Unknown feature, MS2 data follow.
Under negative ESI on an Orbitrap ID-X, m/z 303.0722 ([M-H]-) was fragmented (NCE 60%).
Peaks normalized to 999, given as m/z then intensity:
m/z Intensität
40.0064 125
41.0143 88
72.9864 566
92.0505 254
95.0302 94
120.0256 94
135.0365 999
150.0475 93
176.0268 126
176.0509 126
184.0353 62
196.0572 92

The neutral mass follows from [M-H]- as 303.0722 + 1.0073 = 304.0795 Da.
Of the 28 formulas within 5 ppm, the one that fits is C14H13FN4OS (+0.2 ppm, RDBE 10).
Here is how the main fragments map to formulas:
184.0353 C7H7FN3S-, loss of C7H5NO
95.0302 C6H4F-, loss of C8H8N4OS
92.0505 C6H6N-, loss of C8H6FN3OS
72.9864 CHN2S-, loss of C13H11FN2O
41.0143 CHN2-, loss of C13H11FN2OS
40.0064 CN2-, loss of C13H12FN2OS
Product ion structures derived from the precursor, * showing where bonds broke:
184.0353 *NNC(=S)Nc1ccc(F)cc1
95.0302 *c1ccc(F)cc1
92.0505 *Nc1ccccc1
The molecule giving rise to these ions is c1(NC(=S)NNC(=O)Nc2ccccc2)ccc(F)cc1 (C14H13FN4OS).
